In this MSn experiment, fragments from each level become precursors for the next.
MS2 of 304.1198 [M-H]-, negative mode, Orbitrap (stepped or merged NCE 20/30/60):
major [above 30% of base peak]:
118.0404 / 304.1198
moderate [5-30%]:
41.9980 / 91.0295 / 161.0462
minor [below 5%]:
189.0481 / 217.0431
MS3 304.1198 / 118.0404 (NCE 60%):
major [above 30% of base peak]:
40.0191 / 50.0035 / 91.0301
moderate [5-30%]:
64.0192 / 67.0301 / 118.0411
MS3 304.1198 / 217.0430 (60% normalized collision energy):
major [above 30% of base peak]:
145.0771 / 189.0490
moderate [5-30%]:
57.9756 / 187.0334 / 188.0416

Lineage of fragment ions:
C17H14N5O-, minus C11H10N2O gives C6H4N3-
{"formula": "C17H15N5O", "smiles": "O=C(NCCc1c[nH]c2ccccc12)c1ccc2nccn2n1"}
